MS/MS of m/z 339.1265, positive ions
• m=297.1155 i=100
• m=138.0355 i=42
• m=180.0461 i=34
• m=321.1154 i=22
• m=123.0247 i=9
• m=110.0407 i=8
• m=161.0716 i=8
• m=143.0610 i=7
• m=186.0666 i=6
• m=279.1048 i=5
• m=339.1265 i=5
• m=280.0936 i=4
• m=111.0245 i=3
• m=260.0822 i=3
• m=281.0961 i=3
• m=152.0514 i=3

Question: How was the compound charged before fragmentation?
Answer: [M+H]+
Question: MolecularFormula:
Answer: C18H15FN4O2
Question: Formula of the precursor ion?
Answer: C18H16FN4O2+
Question: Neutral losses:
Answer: C2H2O (ketene) to 297.1155
Question: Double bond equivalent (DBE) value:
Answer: 13
Question: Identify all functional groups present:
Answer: amide, benzene ring, imidazole, aryl fluoride
Question: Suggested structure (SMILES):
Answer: CC(=O)Nc1ccc(F)c(C(=O)Nc2cccc(-c3ncc[nH]3)c2)c1
Question: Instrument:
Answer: Bruker timsTOF Pro 2
Question: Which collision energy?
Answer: 40 eV
